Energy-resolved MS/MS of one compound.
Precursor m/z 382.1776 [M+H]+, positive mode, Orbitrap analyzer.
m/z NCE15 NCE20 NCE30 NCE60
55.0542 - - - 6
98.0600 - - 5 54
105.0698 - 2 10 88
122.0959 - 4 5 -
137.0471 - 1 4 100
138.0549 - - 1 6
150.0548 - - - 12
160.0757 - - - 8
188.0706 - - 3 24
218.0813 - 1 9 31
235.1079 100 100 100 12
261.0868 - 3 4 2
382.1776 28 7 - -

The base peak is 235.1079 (C12H15N2O3+) when the collision energy is low and 137.0471 (C7H7NO2+) when it is high.
- Annotated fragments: 235.1079 C12H15N2O3+; 218.0813 C12H12NO3+; 188.0706 C11H10NO2+; 150.0548 C8H8NO2+; 137.0471 C7H7NO2+; 105.0698 C8H9+; 98.0600 C5H8NO+
- What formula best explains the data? C21H23N3O4
- SMILES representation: O=C(NCCc1ccccc1)NCC1CC(=O)N(c2ccc3c(c2)OCO3)C1
